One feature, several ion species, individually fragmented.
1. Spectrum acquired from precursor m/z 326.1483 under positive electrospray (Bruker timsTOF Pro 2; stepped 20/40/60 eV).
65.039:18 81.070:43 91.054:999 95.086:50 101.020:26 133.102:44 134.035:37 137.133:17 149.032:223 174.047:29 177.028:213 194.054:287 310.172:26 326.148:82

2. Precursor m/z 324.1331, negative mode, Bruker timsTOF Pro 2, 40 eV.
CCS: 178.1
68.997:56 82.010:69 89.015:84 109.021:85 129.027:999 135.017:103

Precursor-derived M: 325.1410 from 326.1483 as [M+H]+; 325.1404 from 324.1331 as [M-H]-.
1. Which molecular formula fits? C16H18F3N3O
2. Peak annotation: from the [M-H]- precursor, 135.017 C4H2F3N2-; 129.027 C5H3F2N2-; 109.021 C5H2FN2-; 89.015 C5HN2-; 68.997 CF3-
3. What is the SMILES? CC(CCc1ccccc1)NC(=O)Cn1ccc(C(F)(F)F)n1
